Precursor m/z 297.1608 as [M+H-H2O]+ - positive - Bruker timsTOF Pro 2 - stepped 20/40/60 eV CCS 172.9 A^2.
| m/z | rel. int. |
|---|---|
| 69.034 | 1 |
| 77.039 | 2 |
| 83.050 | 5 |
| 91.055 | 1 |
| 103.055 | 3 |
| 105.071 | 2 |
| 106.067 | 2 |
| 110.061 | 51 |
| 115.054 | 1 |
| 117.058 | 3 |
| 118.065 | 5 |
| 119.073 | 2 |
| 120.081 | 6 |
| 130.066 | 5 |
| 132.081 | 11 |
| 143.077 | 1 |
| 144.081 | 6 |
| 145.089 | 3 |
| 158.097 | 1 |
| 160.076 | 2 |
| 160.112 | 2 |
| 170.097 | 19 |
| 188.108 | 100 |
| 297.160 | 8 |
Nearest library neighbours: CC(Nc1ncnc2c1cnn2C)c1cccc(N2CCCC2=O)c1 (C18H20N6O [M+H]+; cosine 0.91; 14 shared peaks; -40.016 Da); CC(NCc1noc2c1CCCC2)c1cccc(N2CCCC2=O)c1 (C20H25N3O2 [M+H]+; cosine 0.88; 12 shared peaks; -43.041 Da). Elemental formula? C18H22N2O3. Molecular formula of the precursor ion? C18H21N2O2+. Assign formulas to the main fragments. 188.108 C12H14NO+; 170.097 C12H12N+; 144.081 C10H10N+; 132.081 C9H10N+; 130.066 C9H8N+; 120.081 C8H10N+; 110.061 C6H8NO+; 83.050 C5H7O+. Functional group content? lactam; alcohol; secondary amine; benzene ring; furan. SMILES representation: CC(NCc1ccc(CO)o1)c1cccc(N2CCCC2=O)c1. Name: 1-{3-[1-({[5-(hydroxymethyl)furan-2-yl]methyl}amino)ethyl]phenyl}pyrrolidin-2-one.
